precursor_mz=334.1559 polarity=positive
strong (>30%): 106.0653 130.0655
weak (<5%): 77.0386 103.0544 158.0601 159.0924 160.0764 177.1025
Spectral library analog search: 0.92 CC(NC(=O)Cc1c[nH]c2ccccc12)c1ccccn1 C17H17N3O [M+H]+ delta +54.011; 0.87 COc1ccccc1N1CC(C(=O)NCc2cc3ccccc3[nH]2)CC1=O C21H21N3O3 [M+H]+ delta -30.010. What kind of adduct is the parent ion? [M+H]+. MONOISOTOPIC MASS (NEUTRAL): 333.1477. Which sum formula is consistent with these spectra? C20H19N3O2. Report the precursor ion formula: C20H20N3O2+. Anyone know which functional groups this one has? amide; lactam; benzene ring; indole. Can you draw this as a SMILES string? O=C(Cc1c[nH]c2ccccc12)NC1CCN(c2ccccc2)C1=O. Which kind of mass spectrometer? Bruker timsTOF Pro 2. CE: 40 eV. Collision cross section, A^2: 181.4.
